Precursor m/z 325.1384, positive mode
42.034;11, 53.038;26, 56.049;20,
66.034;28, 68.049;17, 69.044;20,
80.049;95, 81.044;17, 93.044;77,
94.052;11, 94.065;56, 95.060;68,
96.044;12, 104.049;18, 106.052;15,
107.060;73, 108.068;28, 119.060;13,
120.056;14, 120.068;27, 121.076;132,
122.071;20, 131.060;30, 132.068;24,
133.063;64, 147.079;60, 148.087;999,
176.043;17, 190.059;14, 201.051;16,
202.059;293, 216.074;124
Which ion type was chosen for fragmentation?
[M+H]+
Possible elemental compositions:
C14H15F3N6 (+0.3 ppm), C17H25O2PS (-0.5 ppm), C13H22F2N2O3S (-2.5 ppm), C14H26FO3PS (-4.0 ppm); 22 CHNOPSFCl formulas within 5 ppm
Proposed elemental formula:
C14H15F3N6
Annotate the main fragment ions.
216.074 C9H9F3N3+; 202.059 C8H7F3N3+; 148.087 C8H10N3+; 121.076 C7H9N2+; 93.044 C5H5N2+
Ring/double-bond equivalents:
9
2D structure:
Cc1ccc(N2CC(N(C)c3nccc(C(F)(F)F)n3)C2)nn1
MS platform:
Orbitrap ID-X
Which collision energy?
NCE 60
